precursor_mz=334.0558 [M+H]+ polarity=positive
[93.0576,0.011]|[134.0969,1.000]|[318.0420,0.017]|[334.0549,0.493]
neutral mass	333.0477
formula	C15H16BrN3O
fragments	134.0969 C9H12N+
smiles	CC(C)C(NC(=O)c1cncc(Br)c1)c1ccccn1
instrument	Bruker timsTOF Pro 2
collision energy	20 eV
ccs	171.6
